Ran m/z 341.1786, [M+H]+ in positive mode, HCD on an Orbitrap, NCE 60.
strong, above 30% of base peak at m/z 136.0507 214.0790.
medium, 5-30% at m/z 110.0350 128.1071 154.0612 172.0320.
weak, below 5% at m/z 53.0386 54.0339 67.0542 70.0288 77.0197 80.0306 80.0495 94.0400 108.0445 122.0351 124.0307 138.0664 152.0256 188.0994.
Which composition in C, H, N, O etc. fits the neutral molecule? C16H22F2N4O2. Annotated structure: C(=O)(c1cnn2c1NC(C)CC2C(F)F)N1CCOC2CCCC21.
